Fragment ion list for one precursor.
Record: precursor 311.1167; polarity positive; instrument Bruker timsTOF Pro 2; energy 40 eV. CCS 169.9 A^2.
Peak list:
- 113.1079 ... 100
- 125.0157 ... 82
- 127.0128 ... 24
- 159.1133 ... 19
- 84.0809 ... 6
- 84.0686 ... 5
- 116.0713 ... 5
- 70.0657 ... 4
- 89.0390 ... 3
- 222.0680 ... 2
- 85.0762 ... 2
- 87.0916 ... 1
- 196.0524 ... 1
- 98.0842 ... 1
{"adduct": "[M+H]+", "neutral_mass": "310.1084", "precursor_ion": "C15H20ClN2O3+", "fragments": "159.1133 C7H15N2O2+, 125.0157 C7H6Cl+, 116.0713 C5H10NO2+, 113.1079 C6H13N2+, 84.0809 C5H10N+, 84.0686 C4H8N2+, 70.0657 C4H8N+", "diagnostic_ions": "125.0157 = chlorobenzyl", "formula": "C15H19ClN2O3", "rdbe": "7", "groups": "carboxylic acid, amide, tertiary amine, benzene ring, piperazine, aryl chloride", "smiles": "Clc1ccccc1CC(=O)N1CCN(C(C)C(=O)O)CC1", "name": "2-{4-[2-(2-chlorophenyl)acetyl]piperazin-1-yl}propanoic acid"}
